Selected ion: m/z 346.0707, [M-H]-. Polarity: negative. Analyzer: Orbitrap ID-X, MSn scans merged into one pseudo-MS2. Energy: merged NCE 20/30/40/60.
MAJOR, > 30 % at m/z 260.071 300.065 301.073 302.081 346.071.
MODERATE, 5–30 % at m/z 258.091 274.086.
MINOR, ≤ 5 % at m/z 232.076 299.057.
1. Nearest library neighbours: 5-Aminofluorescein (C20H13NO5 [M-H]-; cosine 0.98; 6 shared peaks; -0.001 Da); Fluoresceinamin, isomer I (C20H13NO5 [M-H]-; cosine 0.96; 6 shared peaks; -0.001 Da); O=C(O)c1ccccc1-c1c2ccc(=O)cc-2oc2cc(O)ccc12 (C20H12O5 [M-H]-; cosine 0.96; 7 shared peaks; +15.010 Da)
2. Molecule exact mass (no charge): 347.0794
3. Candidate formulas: C21H14FNOS (-0.1 ppm), C10H15Cl2N9O (+0.9 ppm), C24H13NS (+3.2 ppm), C20H13NO5 (-4.0 ppm); 51 CHNOPSFCl formulas within 5 ppm
4. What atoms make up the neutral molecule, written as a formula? C20H13NO5
5. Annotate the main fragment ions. 302.081 C19H12NO3-, 301.073 C19H11NO3-, 300.065 C19H10NO3-
6. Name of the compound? 6-Aminofluorescein
7. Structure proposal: Nc1ccc2c(c1)C1(OC2=O)c2ccc(O)cc2Oc2cc(O)ccc21
